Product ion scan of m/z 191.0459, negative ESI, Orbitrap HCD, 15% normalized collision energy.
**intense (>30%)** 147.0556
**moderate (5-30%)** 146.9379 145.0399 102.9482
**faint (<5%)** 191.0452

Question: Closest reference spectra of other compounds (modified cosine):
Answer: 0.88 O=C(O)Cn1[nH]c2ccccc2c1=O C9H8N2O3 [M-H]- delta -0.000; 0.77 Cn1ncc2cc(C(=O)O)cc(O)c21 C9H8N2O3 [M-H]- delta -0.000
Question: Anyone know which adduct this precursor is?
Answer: [M-H]-
Question: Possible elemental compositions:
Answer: C7H10F2N2S (-0.5 ppm), C9H8N2O3 (-1.6 ppm)
Question: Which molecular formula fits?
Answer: C9H8N2O3
Question: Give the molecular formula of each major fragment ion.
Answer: 147.0556 C8H7N2O-; 145.0399 C8H5N2O-
Question: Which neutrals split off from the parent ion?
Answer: CO2 (carbon dioxide) to 147.0556, CH2O2 (formic acid (or H2O + CO)) to 145.0399
Question: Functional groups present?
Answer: carboxylic acid, benzene ring, imidazole
Question: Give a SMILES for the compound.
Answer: O=C(O)Cc1ccc2[nH]c(=O)[nH]c2c1
